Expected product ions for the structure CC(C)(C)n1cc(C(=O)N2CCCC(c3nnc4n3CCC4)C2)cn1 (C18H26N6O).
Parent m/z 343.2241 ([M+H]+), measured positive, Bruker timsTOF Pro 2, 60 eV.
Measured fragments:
MINOR [<5%]: m/z 136.088 [C7H10N3+]	193.145 [C10H17N4+]
MODERATE [5-30%]: m/z 164.119 [C9H14N3+]	176.119 [C10H14N3+]
MAJOR [>30%]: m/z 95.025 [C4H3N2O+]
Ion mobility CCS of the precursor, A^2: 189.9
